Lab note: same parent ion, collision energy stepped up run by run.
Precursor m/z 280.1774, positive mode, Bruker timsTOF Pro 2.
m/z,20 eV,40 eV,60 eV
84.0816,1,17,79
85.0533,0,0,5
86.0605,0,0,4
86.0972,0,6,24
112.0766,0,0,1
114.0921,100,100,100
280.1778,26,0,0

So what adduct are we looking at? [M+H]+. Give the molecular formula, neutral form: C13H21N5O2. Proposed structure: CCN1CCOCC1C(=O)NCCNc1cnccn1. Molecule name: 4-ethyl-N-{2-[(pyrazin-2-yl)amino]ethyl}morpholine-3-carboxamide.
